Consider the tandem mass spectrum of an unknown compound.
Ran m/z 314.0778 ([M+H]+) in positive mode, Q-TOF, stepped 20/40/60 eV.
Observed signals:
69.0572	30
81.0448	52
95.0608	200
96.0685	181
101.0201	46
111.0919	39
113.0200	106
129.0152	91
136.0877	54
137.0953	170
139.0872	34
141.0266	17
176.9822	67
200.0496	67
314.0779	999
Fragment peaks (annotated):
176.9822 C6H3F2O2S+; 113.0200 C6H3F2+; 95.0608 C5H7N2+
Peak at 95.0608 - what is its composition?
C5H7N2+
Formula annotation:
C13H13F2N3O2S
Structural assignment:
CCc1cc(NS(=O)(=O)c2ccc(F)cc2F)nc(C)n1
